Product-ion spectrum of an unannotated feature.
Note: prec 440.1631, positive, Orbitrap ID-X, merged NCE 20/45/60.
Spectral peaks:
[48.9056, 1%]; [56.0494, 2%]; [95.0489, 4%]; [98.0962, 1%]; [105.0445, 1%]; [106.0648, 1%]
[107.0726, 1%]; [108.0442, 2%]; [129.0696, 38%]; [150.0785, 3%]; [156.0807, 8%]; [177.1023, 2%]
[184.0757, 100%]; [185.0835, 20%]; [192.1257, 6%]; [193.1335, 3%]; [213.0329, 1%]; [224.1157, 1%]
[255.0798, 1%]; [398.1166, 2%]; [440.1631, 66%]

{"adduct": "[M+H]+", "neutral_mass": "439.1566", "precursor_ion": "C23H26N3O4S+", "formula": "C23H25N3O4S", "smiles": "CC(C)N1CCCn2cc(S(=O)(=O)Nc3ccc(Oc4ccccc4)cc3)cc2C1=O", "name": "1-OXO-N-(4-PHENOXYPHENYL)-2-(PROPAN-2-YL)-1H,2H,3H,4H,5H-PYRROLO[1,2-A][1,4]DIAZEPINE-8-SULFONAMIDE"}
